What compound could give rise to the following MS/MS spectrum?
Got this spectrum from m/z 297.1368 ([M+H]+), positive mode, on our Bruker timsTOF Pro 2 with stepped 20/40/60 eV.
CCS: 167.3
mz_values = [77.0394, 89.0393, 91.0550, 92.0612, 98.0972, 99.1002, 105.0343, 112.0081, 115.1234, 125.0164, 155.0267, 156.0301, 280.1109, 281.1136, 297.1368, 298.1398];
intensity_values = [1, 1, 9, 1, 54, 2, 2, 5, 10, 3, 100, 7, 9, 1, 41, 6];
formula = C15H21ClN2O2
smiles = COc1ccc(CC(=O)N2CCC(N)CC2C)c(Cl)c1
